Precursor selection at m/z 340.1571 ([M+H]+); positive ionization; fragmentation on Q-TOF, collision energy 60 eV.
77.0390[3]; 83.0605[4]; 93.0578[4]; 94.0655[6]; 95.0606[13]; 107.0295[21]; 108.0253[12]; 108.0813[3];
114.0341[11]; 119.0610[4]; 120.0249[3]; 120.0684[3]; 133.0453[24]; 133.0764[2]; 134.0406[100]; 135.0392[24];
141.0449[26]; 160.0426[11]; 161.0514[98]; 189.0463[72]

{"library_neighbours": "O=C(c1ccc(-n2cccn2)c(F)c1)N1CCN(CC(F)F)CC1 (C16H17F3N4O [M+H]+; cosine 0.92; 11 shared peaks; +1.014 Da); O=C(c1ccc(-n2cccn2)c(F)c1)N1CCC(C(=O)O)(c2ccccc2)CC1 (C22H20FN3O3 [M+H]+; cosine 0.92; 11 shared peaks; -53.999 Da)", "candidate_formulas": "C18H18FN5O (+0.8 ppm), C10H25N7O2S2 (-3.8 ppm), C17H23ClFN3O (-4.6 ppm), C12H20F3N5O3 (-5.9 ppm), C9H21F4N5O4 (-9.3 ppm); 43 CHNOPSFCl formulas within 10 ppm", "formula": "C18H18FN5O", "precursor_ion": "C18H19FN5O+", "fragments": "189.0463 C10H6FN2O+, 161.0514 C9H6FN2+, 134.0406 C8H5FN+", "rdbe": "12", "smiles": "Cn1cc(C2CCCN2C(=O)c2ccc(-n3cccn3)c(F)c2)cn1"}
